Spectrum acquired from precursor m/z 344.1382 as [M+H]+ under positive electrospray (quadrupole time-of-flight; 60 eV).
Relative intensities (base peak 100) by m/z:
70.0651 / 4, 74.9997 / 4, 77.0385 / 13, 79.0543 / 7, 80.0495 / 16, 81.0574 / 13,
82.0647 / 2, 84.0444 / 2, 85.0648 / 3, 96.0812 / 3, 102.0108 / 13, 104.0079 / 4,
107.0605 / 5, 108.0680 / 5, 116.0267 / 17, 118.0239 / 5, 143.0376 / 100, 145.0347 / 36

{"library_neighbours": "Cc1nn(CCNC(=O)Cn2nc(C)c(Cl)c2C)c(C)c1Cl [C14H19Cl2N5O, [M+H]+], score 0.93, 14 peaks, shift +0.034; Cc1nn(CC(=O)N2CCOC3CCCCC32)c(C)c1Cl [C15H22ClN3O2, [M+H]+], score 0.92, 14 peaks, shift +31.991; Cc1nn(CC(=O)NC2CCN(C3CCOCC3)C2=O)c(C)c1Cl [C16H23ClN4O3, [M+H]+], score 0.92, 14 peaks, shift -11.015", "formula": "C15H22ClN3O4", "smiles": "Cc1nn(CC(=O)N(CCC(=O)O)CC2CCCO2)c(C)c1Cl"}
